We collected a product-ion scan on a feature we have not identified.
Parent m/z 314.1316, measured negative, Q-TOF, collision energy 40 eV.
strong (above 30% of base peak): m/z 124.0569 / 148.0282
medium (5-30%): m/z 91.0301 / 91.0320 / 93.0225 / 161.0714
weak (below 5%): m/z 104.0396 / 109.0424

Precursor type [M-H]-; M(neutral) = 314.1316 + 1.0073 = 315.1389 Da.
Formula: C17H18FN3O2, +1.8 ppm, RDBE 10 (one of 34 candidates at 10 ppm).
Top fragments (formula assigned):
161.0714 C9H9N2O-, loss of C8H8FNO
148.0282 C7H4N2O2-, loss of C10H13FN
124.0569 C7H7FN-, loss of C10H10N2O2
93.0225 C5H3NO-, loss of C12H14FN2O
91.0301 C5H3N2-, loss of C12H14FNO2
With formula C17H18FN3O2, the structure that explains the spectrum is C1(NC(=O)c2ccc[nH]2)CCCN(c2cc(C)ccc2F)C1=O.
